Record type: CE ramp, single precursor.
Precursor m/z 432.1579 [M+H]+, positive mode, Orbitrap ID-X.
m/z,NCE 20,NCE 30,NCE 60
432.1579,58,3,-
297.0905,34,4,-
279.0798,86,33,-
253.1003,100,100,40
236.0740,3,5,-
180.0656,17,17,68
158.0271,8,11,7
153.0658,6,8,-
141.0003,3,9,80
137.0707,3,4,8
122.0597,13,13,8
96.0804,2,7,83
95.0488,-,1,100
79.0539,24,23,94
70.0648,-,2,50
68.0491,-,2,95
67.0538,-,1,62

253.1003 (C12H17N2O2S+) is most intense at low collision energy but is overtaken by 95.0488 (C6H7O+) at high collision energy.
Which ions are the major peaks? 279.0798 C13H15N2O3S+; 253.1003 C12H17N2O2S+; 180.0656 C9H10NO3+; 158.0271 C6H8NO2S+; 141.0003 C6H5O2S+; 122.0597 C7H8NO+; 96.0804 C6H10N+; 95.0488 C6H7O+
Give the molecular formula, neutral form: C21H25N3O5S
Report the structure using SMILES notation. COc1cc(NC(=O)N2CC3CC2CC3NS(=O)(=O)c2ccccc2)cc(OC)c1
